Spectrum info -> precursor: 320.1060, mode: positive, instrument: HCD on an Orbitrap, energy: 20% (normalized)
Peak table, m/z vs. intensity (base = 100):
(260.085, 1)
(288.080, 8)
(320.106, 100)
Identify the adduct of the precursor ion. [M+H]+. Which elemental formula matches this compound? C15H17N3O3S. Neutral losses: CH4O (methanol) to 288.080. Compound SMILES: c1cccc2c(N3CCOCC3)nc(SCC(=O)OC)nc12.
